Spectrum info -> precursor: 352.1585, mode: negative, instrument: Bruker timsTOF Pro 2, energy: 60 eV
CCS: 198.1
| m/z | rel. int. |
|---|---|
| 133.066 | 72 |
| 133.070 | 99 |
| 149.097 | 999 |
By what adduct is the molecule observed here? [M-H]-
Anyone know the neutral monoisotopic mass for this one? 353.1661
Which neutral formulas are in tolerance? C18H27NO4S (-0.9 ppm), C11H21F6N5O (+2.1 ppm), C15H28FNO5S (-4.1 ppm), C10H23F4N5O4 (-8.0 ppm), C19H25F2NOS (+9.3 ppm); 45 CHNOPSFCl formulas within 10 ppm
What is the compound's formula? C18H27NO4S
Common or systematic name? N-[2-(4-tert-butylphenoxy)ethyl]-2-(1,1-dioxo-1lambda6-thiolan-3-yl)acetamide
Give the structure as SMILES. O=S1(=O)CCC(CC(=O)NCCOc2ccc(C(C)(C)C)cc2)C1
